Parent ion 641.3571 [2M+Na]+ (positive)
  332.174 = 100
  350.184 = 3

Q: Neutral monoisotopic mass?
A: 309.1841
Q: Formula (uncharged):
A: C19H23N3O
Q: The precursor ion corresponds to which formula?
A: C38H46N6NaO2+
Q: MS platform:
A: Bruker timsTOF Pro 2
Q: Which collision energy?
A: 20 eV
Q: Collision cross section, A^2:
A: 269.5
